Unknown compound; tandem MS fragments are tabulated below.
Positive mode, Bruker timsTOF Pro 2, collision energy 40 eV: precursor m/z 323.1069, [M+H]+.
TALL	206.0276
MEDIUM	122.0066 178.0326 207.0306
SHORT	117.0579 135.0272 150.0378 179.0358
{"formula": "C15H18N2O4S", "smiles": "S1c2ccc(C(=O)NCC(C)C(=O)OC)cc2NC(=O)C1C"}
